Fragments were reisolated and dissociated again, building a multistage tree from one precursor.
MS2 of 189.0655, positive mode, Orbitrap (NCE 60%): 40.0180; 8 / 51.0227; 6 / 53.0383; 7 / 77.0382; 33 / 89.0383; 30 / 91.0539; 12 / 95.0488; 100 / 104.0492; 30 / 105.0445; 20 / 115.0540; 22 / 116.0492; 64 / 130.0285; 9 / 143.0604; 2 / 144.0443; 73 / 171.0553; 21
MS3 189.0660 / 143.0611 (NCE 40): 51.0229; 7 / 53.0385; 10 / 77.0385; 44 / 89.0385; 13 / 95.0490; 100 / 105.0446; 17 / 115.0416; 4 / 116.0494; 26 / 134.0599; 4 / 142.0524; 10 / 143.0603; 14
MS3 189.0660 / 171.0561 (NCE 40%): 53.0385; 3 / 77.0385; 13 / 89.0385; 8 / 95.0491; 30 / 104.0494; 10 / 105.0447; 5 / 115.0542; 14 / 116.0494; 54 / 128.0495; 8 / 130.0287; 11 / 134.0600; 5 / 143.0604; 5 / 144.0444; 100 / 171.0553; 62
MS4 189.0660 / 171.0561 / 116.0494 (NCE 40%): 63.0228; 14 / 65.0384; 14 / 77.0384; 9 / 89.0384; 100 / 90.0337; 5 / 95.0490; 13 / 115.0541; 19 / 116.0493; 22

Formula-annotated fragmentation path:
C10H9N2O2+, minus CH2O2 gives C9H7N2+
C10H9N2O2+, minus H2O gives C10H7N2O+, minus C2HNO gives C8H6N+
- Which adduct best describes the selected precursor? [M+H]+
- Which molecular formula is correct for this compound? C10H8N2O2
- Structure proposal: O=C(O)c1cn[nH]c1-c1ccccc1
